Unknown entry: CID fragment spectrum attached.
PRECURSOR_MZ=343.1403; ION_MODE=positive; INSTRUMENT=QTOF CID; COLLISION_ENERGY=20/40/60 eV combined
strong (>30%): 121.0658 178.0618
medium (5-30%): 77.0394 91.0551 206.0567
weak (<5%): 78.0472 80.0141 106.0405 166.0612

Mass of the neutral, [M+H]+ basis: 343.1403 - 1.0073 = 342.1330 Da
Formula: C17H18N4O4, +0.6 ppm, RDBE 11 (one of 67 candidates at 10 ppm).
Taking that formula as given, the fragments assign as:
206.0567 C9H8N3O3+, loss of C8H11NO
178.0618 C8H8N3O2+, loss of C9H11NO2
121.0658 C8H9O+, loss of C9H10N4O3
91.0551 C7H7+, loss of C10H12N4O4; benzyl/tropylium
78.0472 C6H6+, loss of C11H13N4O4
77.0394 C6H5+, loss of C11H14N4O4; phenyl
Observed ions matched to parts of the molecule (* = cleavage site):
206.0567 *C(=O)Cn1c(=O)c(C#N)c(C)n(C)c1=O
178.0618 *Cn1c(=O)c(C#N)c(C)n(C)c1=O
121.0658 *Cc1cccc(OC)c1
91.0551 *Cc1cccc(*)c1
This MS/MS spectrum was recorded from COc1cccc(CNC(=O)Cn2c(=O)c(C#N)c(C)n(C)c2=O)c1, which has the formula C17H18N4O4.
